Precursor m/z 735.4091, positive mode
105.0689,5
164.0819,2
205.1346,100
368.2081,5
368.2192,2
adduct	[2M+H]+
formula	C20H25N5O2
fragments	368.2081 C20H26N5O2+; 205.1346 C12H17N2O+; 105.0689 C8H9+
smiles	Cc1ccc(CN2CCC(NC(=O)NC3CCc4[nH]ncc4C3)C2=O)cc1
instrument	Bruker timsTOF Pro 2
collision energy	40 eV
ccs	276.9
